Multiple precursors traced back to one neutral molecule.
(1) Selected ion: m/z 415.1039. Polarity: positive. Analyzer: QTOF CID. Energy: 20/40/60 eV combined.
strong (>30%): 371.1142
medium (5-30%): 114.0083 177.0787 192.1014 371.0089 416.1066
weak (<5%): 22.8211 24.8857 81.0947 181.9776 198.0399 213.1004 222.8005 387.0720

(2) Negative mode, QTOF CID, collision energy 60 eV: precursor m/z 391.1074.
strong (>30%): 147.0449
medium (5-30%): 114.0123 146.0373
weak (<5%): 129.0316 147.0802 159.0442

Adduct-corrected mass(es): 392.1147 from 415.1039 as [M+Na]+; 392.1147 from 391.1074 as [M-H]-.
Question: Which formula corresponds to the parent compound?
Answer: C19H21ClN2O5
Question: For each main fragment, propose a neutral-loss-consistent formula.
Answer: from the [M-H]- precursor, 147.0449 C9H7O2-; 114.0123 C5H5ClN-
Question: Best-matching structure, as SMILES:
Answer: COc1cc2c(cc1OC)C(CC(=O)O)N(C(=O)c1cc(Cl)cn1C)CC2
